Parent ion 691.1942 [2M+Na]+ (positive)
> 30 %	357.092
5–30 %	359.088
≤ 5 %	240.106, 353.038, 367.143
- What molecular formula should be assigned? C13H22N2O4S2
- Proposed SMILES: CCc1ccc(S(=O)(=O)NCC(C)(C)NS(C)(=O)=O)cc1
- MS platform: Bruker timsTOF Pro 2
- CE: 40 eV
- CCS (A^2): 256.0
